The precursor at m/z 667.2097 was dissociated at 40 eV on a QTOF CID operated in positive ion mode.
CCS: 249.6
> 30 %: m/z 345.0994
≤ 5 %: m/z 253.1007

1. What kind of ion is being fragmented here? [2M+Na]+
2. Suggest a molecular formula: C14H18N4O3S
3. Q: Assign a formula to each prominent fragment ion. 345.0994 C14H18N4NaO3S+; 253.1007 C12H17N2O2S+
4. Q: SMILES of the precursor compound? CC(C)(C)c1nc(C(=O)N2CCOCC2c2ncon2)cs1
